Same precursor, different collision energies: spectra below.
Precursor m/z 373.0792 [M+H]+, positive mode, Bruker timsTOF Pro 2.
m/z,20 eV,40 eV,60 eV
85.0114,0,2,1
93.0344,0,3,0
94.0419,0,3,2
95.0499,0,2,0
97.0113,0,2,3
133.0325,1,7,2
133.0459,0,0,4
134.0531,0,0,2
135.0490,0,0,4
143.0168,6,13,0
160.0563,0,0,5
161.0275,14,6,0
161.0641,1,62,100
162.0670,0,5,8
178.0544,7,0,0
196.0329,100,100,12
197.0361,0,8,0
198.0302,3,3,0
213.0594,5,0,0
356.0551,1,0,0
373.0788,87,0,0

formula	C16H18ClFN2O3S
smiles	O=C(NCCc1c[nH]c2cc(F)c(Cl)cc12)C1CCCS(=O)(=O)C1
name	N-[2-(5-chloro-6-fluoro-1H-indol-3-yl)ethyl]-1,1-dioxo-1lambda6-thiane-3-carboxamide
